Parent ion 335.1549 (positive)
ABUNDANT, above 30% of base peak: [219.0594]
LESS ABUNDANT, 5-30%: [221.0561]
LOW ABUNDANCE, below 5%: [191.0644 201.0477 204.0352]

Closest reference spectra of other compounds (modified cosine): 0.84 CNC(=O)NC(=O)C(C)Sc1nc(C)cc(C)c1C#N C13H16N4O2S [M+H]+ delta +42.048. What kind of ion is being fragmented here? [M+H]+. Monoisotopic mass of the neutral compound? 334.1463. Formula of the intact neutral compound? C16H22N4O2S. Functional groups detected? amide, imide, nitrile, urea, thioether, pyridine. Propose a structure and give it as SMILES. C(C)(Sc1nc(C)cc(C)c1C#N)C(=O)NC(=O)NCC(C)C. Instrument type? Bruker timsTOF Pro 2. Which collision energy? 40 eV. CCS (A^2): 186.5.
